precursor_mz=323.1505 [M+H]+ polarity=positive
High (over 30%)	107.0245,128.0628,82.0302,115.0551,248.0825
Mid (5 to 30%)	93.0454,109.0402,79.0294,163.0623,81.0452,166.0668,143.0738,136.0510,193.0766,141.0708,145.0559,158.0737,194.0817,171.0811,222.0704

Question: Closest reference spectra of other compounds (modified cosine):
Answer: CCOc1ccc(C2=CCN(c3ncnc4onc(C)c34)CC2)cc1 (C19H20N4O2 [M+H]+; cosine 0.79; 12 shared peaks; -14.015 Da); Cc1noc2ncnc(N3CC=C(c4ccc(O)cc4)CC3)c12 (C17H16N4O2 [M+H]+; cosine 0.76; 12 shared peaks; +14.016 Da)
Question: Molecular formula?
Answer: C18H18N4O2
Question: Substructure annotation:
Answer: methoxy; benzene ring; pyrimidine
Question: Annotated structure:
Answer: C1=C(c2cccc(OC)c2)CCN(c2ncnc3onc(C)c23)C1
Question: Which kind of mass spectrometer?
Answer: Bruker timsTOF Pro 2
Question: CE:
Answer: 60 eV
Question: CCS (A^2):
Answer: 182.4
